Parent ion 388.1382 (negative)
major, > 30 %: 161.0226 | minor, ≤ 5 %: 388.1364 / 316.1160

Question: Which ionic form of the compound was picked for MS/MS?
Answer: [M-H]-
Question: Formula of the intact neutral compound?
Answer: C18H22F3NO5
Question: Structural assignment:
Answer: CC(Oc1ccccc1C(F)(F)F)C(=O)N(CCC(=O)O)C1CCOCC1
Question: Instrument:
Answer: Bruker timsTOF Pro 2
Question: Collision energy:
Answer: 20 eV
Question: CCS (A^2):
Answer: 208.0
